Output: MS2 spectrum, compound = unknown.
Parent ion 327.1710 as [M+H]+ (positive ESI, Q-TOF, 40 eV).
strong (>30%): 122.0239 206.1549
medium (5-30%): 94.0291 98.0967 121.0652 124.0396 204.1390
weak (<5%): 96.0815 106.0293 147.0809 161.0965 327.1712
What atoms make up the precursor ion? C19H23N2O3+
Peak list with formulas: 206.1549 C13H20NO+; 124.0396 C6H6NO2+; 122.0239 C6H4NO2+; 121.0652 C8H9O+; 94.0291 C5H4NO+
Annotate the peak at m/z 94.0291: C5H4NO+
Formula: C19H22N2O3
Q: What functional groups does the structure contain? amide, phenol, methoxy, benzene ring, pyridine, piperidine
Which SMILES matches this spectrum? COc1ccc(CC2CCN(C(=O)c3ccc(O)nc3)CC2)cc1
